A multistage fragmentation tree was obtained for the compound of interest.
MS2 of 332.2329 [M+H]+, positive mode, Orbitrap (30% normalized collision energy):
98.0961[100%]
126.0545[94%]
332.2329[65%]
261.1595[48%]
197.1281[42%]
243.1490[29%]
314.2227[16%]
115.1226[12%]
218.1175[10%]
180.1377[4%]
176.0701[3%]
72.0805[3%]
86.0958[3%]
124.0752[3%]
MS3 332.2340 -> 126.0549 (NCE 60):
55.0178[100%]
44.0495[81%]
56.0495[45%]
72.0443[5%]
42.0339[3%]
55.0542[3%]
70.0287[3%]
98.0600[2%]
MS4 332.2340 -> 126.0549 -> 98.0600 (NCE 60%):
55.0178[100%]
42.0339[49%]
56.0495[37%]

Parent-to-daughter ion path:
C19H30N3O2+ -(C13H22N2)-> C6H8NO2+ -(CO)-> C5H8NO+
Elemental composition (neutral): C19H29N3O2
Tentative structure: CC(C)c1ccc(NC(=O)CCC(=O)NCCN2CCCC2)cc1
Proposed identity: N~1~-(4-isopropylphenyl)-N~4~-[2-(1-pyrrolidinyl)ethyl]succinamide
